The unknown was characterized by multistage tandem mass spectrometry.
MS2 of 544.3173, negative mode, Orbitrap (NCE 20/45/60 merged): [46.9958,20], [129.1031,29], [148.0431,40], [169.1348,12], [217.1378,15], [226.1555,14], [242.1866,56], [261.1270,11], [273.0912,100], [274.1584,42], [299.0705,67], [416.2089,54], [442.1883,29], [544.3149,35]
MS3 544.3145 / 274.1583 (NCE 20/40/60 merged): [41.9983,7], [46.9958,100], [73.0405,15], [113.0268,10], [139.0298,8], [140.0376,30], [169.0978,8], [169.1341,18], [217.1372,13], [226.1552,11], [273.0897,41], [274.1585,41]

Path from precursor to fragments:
C25H46N5O6S-, minus C13H22N2O4 gives C12H24N3O2S-
adduct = [M-H]-
formula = C25H47N5O6S
smiles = CCC(C)C(N)C(=O)NC(C(=O)NCC(=O)NC(CC(C)C)C(=O)NC(CCSC)C(=O)O)C(C)CC
